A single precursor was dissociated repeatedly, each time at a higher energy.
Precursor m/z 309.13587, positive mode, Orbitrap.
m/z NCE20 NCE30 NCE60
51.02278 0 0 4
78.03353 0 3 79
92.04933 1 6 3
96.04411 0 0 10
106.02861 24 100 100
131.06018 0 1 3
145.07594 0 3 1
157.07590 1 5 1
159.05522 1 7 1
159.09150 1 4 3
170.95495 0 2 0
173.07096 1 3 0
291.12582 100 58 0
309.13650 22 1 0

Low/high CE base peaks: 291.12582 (C17H15N4O+) / 106.02861 (C6H4NO+).
ADDUCT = [M+H]+
FRAGMENTS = 291.12582 C17H15N4O+; 106.02861 C6H4NO+; 96.04411 C5H6NO+; 78.03353 C5H4N+
FORMULA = C17H16N4O2
SMILES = Cc1c(NC(=O)c2cccnc2)c(=O)n(-c2ccccc2)n1C
NAME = nifenazone
